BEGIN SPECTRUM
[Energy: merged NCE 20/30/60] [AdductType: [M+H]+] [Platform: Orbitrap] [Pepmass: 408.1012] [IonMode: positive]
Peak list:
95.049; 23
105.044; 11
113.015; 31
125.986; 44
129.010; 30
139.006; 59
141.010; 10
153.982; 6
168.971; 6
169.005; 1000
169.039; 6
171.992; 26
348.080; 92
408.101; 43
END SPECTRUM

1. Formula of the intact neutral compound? C20H19ClFNO5
2. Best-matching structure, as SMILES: COC(=O)C1CC(Oc2ccccc2F)CN1C(=O)c1cc(Cl)ccc1OC
